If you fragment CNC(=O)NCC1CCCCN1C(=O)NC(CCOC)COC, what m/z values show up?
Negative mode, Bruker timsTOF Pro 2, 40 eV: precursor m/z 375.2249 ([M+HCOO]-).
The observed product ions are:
111.0926/999,170.1313/929,272.1978/346,272.2036/50
CCS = 192.6
